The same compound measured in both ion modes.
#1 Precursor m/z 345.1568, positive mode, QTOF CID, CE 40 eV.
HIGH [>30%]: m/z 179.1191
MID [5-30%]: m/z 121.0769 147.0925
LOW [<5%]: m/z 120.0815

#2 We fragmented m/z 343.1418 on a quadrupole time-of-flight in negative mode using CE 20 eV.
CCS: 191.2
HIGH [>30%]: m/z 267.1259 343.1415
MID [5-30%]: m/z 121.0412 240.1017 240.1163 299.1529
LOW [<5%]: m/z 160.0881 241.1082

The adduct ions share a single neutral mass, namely 344.1495 from 345.1568 as [M+H]+; 344.1491 from 343.1418 as [M-H]-.
Write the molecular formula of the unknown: C17H20N4O4
Exercise: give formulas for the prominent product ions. from the [M+H]+ precursor, 179.1191 C10H15N2O+; 147.0925 C9H11N2+; 121.0769 C7H9N2+; 120.0815 C8H10N+
Can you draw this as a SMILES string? COCCn1cc2c(n1)C(NC(=O)c1cncc(C(=O)O)c1)CCC2
